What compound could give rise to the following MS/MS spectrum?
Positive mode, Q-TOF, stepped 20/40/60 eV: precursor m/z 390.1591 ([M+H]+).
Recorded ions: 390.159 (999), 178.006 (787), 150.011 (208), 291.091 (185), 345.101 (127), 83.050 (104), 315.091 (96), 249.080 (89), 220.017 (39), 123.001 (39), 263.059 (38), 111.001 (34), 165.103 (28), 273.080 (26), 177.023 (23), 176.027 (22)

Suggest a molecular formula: C20H24ClN3O3. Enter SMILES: CCN1CCN(C(=O)c2c(-c3ccccc3Cl)noc2C)CC12CCOC2.
